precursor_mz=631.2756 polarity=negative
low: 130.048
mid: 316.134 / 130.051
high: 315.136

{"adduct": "[2M-H]-", "neutral_mass": "316.1423", "formula": "C17H20N2O4", "fragments": "315.136 C17H19N2O4-, 130.051 C5H8NO3-", "smiles": "C(Cc1cn(C)c2ccccc12)C(=O)N1CCOC(C(=O)O)C1", "instrument": "Bruker timsTOF Pro 2", "collision_energy": "20/40/60 eV combined", "ccs": "238.0"}
